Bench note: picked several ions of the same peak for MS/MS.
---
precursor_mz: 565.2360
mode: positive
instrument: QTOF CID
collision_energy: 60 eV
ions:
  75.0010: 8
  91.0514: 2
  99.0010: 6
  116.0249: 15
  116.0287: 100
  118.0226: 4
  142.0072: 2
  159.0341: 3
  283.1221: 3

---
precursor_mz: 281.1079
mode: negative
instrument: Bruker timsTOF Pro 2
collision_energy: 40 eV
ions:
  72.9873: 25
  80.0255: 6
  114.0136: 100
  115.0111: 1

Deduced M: 282.1144 from 565.2360 as [2M+H]+; 282.1152 from 281.1079 as [M-H]-.
FORMULA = C12H18N4O2S
FRAGMENTS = from the [2M+H]+ precursor, 116.0287 C3H6N3S+, 99.0010 C3H3N2S+
SMILES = Cc1nnc(NC(=O)NC2CC3CC(CO)CC32)s1
